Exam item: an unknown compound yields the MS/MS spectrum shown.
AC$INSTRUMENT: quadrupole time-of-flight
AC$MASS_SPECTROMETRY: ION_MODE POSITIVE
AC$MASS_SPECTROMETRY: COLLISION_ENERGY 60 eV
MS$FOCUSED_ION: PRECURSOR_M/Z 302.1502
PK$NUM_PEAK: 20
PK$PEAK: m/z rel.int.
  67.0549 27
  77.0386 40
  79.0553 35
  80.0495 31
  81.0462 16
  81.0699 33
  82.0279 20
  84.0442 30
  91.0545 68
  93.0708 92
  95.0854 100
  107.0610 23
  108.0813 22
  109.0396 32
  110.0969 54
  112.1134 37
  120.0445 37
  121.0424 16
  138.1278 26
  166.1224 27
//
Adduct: [M+H]+. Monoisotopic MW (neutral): 301.1426. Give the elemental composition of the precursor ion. C16H20N3O3+. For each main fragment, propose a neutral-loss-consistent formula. 110.0969 C7H12N+; 95.0854 C7H11+; 93.0708 C7H9+; 91.0545 C7H7+; 77.0386 C6H5+. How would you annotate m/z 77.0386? C6H5+. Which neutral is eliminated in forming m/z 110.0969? C9H8N2O3. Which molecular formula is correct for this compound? C16H19N3O3. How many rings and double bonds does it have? 9. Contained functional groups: amide, pyrrolidine, furan. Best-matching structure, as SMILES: n1oc(CCC(=O)N2CCC(C3CC3)C2)nc1-c1ccoc1.
